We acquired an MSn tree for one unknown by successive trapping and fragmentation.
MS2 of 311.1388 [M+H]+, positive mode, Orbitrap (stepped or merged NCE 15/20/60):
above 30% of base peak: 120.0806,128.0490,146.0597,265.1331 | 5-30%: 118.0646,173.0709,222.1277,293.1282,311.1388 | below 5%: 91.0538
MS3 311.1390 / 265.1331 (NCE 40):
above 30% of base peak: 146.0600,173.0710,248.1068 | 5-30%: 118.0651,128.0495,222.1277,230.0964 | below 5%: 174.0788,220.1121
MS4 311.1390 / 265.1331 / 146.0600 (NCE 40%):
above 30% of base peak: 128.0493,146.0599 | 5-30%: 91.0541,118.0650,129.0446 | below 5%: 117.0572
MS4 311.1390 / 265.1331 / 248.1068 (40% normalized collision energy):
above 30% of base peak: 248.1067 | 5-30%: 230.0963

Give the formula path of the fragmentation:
C18H19N2O3+, minus CH2O2 gives C17H17N2O+, minus C8H9N gives C9H8NO+
C18H19N2O3+, minus CH2O2 gives C17H17N2O+, minus H3N gives C17H14NO+
So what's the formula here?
C18H18N2O3
Proposed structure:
O=C(O)C(Cc1ccccc1)NC(=O)N1CCc2ccccc21
